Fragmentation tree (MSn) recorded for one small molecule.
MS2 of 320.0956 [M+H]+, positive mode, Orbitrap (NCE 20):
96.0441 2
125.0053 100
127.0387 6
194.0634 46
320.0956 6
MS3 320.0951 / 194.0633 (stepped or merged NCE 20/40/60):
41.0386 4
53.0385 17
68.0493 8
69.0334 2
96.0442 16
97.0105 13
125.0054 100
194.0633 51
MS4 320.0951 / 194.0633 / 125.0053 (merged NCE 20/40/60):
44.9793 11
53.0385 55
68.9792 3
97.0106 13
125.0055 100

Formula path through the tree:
C16H18NO4S+, minus C6H6O3 gives C10H12NOS+, minus C4H7N gives C6H5OS+
{"formula": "C16H17NO4S", "smiles": "O=C(c1ccc(C)s1)N1CCC(Oc2cc(C)oc(=O)c2)C1"}
